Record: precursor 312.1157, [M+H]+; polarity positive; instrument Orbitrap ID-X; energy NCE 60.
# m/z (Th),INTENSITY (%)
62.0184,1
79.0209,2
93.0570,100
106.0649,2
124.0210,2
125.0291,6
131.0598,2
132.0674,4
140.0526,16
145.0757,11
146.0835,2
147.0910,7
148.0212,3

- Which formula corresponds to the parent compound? C17H17N3OS
- Resolved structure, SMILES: CSc1ccccc1NC(=O)Nc1cn(C)c2ccccc12
